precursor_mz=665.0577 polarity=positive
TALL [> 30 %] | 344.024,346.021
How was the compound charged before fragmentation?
[2M+Na]+
Which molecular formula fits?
C14H12ClN3O2S
Which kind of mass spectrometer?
Bruker timsTOF Pro 2
Energy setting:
20 eV
CCS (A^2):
246.3
